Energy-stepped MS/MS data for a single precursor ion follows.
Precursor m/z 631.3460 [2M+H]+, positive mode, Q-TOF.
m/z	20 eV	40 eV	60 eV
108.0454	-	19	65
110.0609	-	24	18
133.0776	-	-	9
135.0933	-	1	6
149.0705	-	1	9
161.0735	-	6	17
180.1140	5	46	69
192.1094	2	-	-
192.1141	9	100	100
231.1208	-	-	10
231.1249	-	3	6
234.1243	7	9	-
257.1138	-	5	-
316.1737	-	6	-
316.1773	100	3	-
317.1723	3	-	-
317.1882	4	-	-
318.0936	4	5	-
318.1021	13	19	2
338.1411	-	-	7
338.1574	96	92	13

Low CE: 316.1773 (C16H22N5O2+) most intense. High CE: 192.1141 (C10H14N3O+) most intense.
formula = C16H21N5O2
smiles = Cc1cc[nH]c1C(=O)NCC1CC(=O)N(C)C1c1cnn(C)c1
